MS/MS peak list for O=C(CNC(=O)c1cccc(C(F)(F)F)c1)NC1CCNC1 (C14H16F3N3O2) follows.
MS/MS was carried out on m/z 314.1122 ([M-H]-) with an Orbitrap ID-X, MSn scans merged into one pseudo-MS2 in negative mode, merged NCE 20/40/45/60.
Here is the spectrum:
41.998 18 CNO-
114.035 7 C8H4N-
140.082 9 C6H10N3O-
145.027 28 C7H4F3-
162.036 31 C9H5FNO-
168.077 45 C7H10N3O2-
202.048 10
314.111 100 C14H15F3N3O2-
